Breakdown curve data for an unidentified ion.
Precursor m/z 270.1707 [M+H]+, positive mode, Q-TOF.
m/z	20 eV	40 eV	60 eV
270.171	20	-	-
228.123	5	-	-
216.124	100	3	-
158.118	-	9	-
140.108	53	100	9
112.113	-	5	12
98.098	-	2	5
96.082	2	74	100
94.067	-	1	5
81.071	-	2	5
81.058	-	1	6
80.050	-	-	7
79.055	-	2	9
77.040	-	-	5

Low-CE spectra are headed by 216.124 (C10H18NO4+); high-CE spectra are headed by 96.082 (C6H10N+).
{"fragments": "216.124 C10H18NO4+; 140.108 C8H14NO+; 112.113 C7H14N+; 96.082 C6H10N+", "formula": "C14H23NO4", "name": "2-{1-[2-(cyclopropylmethoxy)acetyl]azepan-4-yl}acetic acid", "smiles": "O=C(O)CC1CCCN(C(=O)COCC2CC2)CC1"}
